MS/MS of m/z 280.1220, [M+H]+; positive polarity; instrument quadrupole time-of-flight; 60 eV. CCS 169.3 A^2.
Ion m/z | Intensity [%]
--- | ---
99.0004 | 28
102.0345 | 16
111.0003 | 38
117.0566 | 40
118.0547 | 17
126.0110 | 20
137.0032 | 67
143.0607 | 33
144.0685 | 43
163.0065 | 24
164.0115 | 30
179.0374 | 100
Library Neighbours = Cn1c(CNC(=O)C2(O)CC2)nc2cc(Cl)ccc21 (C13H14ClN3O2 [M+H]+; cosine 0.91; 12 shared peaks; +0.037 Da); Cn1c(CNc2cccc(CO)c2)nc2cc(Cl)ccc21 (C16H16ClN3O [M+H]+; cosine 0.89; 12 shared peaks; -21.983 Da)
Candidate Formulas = C12H17N5OS (-2.4 ppm), C14H18ClN3O (+3.2 ppm), C15H13N5O (+9.7 ppm); 22 CHNOPSFCl formulas within 10 ppm
Formula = C14H18ClN3O
Smiles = Cn1c(CNC(=O)C(C)(C)C)nc2cc(Cl)ccc21
